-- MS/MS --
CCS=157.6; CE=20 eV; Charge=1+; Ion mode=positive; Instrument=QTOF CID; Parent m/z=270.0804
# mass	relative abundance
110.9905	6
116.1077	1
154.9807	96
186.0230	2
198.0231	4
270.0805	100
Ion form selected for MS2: [M+H]+
Which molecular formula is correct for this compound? C12H15NO4S
Which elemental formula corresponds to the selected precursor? C12H16NO4S+
Peak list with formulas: 198.0231 C8H8NO3S+, 154.9807 C6H3O3S+, 110.9905 C5H3OS+
Functional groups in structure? carboxylic acid, amide, thiophene
Structure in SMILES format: CN(CC1CCOC1)C(=O)c1ccc(C(=O)O)s1
